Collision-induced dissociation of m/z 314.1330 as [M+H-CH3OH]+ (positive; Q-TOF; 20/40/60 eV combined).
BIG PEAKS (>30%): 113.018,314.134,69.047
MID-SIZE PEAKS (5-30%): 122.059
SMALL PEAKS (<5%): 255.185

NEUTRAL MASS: 345.1511
CANDIDATE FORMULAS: C11H23N9S2 (+0.4 ppm), C15H24FN3O3S (-0.9 ppm), C18H23N3O2S (+2.4 ppm), C12H23ClF3N5O (-6.9 ppm); 58 CHNOPSFCl formulas within 10 ppm
FORMULA: C18H23N3O2S
FRAGMENTS: 122.059 C7H8NO+, 113.018 C4H5N2S+, 69.047 C3H5N2+
NAME: 3-[4-(methoxymethyl)-1,3-thiazol-2-yl]-1-({6,7,8,9-tetrahydro-5H-benzo[7]annulen-7-yl}methyl)urea
SMILES: COCc1csc(NC(=O)NCC2CCc3ccccc3CC2)n1
